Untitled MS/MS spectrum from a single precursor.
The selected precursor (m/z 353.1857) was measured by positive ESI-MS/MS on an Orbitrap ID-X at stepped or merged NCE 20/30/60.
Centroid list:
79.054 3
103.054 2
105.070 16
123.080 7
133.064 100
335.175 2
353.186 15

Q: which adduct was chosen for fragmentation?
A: [M+H]+
Q: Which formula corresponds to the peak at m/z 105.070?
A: C8H9+
Q: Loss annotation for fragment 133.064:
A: C12H16N2O2
Q: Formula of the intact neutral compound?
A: C21H24N2O3
Q: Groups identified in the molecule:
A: amide, lactam, methoxy, benzene ring
Q: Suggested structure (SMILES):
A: c1(C(=O)NCC2CC(=O)N(c3ccc(OC)cc3)C2)ccc(C)c(C)c1
